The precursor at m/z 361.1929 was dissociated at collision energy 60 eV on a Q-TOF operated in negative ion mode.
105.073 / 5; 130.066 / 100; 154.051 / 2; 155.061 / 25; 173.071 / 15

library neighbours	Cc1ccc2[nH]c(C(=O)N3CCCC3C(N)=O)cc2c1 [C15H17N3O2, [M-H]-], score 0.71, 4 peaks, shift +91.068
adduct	[M-H]-
formula	C23H26N2O2
precursor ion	C23H25N2O2-
fragments	173.071 C10H9N2O-; 155.061 C10H7N2-; 130.066 C9H8N-; 105.073 C8H9-
smiles	Cc1cccc(CC2(O)CCN(C(=O)c3cc4ccc(C)cc4[nH]3)CC2)c1
